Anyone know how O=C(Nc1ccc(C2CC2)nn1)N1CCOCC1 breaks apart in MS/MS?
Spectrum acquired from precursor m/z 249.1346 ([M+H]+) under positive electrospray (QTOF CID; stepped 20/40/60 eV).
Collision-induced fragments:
mz;RA
70.029;0.08
79.029;0.03
88.076;0.12
92.050;0.05
114.055;0.07
119.061;0.05
135.056;0.03
136.051;0.02
137.071;0.02
162.067;1.00
249.135;0.21
